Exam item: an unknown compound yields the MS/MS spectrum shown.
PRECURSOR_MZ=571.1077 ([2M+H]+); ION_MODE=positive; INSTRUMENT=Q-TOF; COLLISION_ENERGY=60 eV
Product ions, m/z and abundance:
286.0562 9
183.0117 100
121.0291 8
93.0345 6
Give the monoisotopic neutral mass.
285.0493
Can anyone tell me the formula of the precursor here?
C24H31N2O6S4+
Formula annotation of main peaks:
286.0562 C12H16NO3S2+; 183.0117 C8H7O3S+
Calculated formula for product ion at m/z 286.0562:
C12H16NO3S2+
Elemental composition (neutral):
C12H15NO3S2
Rings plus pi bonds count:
6
Which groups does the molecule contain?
amide, sulfone, thioether, benzene ring
Propose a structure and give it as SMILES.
CS(=O)(=O)c1ccc(C(=O)N2CCSCC2)cc1
